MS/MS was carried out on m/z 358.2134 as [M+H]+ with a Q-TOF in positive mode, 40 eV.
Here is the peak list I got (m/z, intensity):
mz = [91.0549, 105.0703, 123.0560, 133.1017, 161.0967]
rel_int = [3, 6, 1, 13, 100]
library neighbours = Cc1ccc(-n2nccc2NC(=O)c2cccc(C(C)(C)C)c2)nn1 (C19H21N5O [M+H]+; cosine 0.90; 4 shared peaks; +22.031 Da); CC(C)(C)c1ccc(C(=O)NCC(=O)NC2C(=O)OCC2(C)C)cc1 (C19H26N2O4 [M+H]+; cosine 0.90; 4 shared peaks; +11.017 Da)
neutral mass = 357.2052
candidate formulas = C20H27N3O3 (+2.5 ppm), C15H28ClN7O (+4.9 ppm), C15H27F4N3O2 (+6.1 ppm); 41 CHNOPSFCl formulas within 10 ppm
formula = C20H27N3O3
fragments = 161.0967 C11H13O+, 133.1017 C10H13+
smiles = CCc1noc(C2(NC(=O)c3cccc(C(C)(C)C)c3)CCOCC2)n1
